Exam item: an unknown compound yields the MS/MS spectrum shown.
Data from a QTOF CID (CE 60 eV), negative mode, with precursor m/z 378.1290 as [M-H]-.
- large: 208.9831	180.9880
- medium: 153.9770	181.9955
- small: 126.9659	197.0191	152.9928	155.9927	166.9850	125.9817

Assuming [M-H]-, subtracting the adduct gives 378.1290 + 1.0073 = 379.1363 Da for the neutral.
Of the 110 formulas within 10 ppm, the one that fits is C18H22FN3O3S (-0.8 ppm, RDBE 9).
So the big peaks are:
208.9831 C8H2FN2O2S-, loss of C10H19NO
181.9955 C7H3FN2OS-, loss of C11H18NO2
180.9880 C7H2FN2OS-, loss of C11H19NO2
Structural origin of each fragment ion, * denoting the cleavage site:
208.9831 *Oc1cc(F)cc2sc(NC(*)=O)nc12
181.9955 *Nc1nc2c(O*)cc(F)cc2s1
180.9880 *Nc1nc2c(O*)cc(F)cc2s1
It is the C18H22FN3O3S compound drawn as COc1cc(F)cc2sc(NC(=O)C3COCCN3C3CCCC3)nc12.
